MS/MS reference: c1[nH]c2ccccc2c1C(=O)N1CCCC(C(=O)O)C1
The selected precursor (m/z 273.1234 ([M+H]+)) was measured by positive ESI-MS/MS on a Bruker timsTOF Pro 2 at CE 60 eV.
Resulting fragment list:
mz               abundance [%]    Annotation
84.0819          4                C5H10N+
89.0396          37
116.0505         100              C8H6N+
144.0453         64               C9H6NO+
